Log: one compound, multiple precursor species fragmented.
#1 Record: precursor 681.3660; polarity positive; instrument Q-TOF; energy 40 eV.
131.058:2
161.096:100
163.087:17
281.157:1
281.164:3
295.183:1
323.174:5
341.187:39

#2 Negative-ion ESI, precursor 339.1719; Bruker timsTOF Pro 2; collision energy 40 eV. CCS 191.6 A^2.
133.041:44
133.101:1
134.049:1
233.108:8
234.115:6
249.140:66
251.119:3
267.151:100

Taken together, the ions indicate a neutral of 340.1794 from 681.3660 as [2M+H]+; 340.1792 from 339.1719 as [M-H]-.
formula: C20H24N2O3
fragments: from the [M-H]- precursor, 267.151 C17H19N2O-, 251.119 C16H15N2O-, 249.140 C17H17N2-, 233.108 C16H13N2-, 133.041 C7H5N2O-
smiles: COCC(=O)Nc1ccccc1NC(=O)c1ccc(C(C)(C)C)cc1
name: 4-tert-butyl-N-[2-(2-methoxyacetamido)phenyl]benzamide
